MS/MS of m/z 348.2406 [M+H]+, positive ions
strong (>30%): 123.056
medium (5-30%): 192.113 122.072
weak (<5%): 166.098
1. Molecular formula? C18H29N5O2
2. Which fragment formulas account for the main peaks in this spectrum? 192.113 C10H14N3O+; 123.056 C6H7N2O+; 122.072 C6H8N3+
3. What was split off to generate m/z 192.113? C8H16N2O
4. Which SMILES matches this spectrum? Cc1cc(C(=O)N2CCN(C(C)C(=O)NC3CCCC3)CC2)nn1C
5. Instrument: Bruker timsTOF Pro 2
6. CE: 60 eV
7. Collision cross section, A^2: 197.0
